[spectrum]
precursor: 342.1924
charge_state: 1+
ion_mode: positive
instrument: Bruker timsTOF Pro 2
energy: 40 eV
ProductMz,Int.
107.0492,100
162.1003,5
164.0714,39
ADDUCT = [M+H]+
FORMULA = C18H23N5O2
FRAGMENTS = 164.0714 C9H10NO2+, 107.0492 C7H7O+
DIAGNOSTIC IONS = 107.0492 = hydroxybenzyl
GROUPS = amide, secondary amine, benzene ring, piperidine
SMILES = NC(=O)COc1ccc(CNC2CCCN(c3cccnn3)C2)cc1
